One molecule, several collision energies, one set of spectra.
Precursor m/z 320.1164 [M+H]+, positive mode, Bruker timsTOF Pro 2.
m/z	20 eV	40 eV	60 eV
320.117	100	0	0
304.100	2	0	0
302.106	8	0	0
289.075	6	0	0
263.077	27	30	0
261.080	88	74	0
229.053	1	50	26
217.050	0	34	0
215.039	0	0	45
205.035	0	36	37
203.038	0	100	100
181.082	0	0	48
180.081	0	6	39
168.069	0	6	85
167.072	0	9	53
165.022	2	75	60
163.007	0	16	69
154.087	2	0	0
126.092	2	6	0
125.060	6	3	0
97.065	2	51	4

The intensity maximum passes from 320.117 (C16H19ClN3O2+) at low energy to 203.038 (C11H8ClN2+) at high energy.
Assigned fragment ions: 261.080 C14H14ClN2O+, 229.053 C13H10ClN2+, 215.039 C12H8ClN2+, 203.038 C11H8ClN2+, 168.069 C11H8N2+, 165.022 C8H6ClN2+, 163.007 C8H4ClN2+, 97.065 C6H9O+. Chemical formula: C16H18ClN3O2. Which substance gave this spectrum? (3aR,7aR)-2-(5-chloro-2-cyanophenyl)-N-methyl-octahydropyrano[3,4-c]pyrrole-7a-carboxamide. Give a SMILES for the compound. CNC(=O)C12CCOCC1CN(c1cc(Cl)ccc1C#N)C2.
